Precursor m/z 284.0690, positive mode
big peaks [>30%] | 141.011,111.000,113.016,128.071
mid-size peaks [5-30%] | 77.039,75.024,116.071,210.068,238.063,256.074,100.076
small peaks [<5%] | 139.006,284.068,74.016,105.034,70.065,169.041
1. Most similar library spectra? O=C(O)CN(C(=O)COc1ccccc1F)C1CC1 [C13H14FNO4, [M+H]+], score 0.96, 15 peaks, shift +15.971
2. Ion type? [M+H]+
3. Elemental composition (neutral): C13H14ClNO4
4. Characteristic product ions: 77.039 = phenyl
5. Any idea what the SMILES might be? O=C(O)CN(C(=O)COc1ccccc1Cl)C1CC1
6. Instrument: Bruker timsTOF Pro 2
7. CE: stepped 20/40/60 eV
8. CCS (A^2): 159.4
